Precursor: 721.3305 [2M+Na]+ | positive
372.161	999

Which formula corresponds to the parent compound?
C19H27NO3S
Precursor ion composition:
C38H54N2NaO6S2+
Product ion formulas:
372.161 C19H27NNaO3S+
Which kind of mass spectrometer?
Bruker timsTOF Pro 2
Collision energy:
stepped 20/40/60 eV
CCS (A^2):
278.4
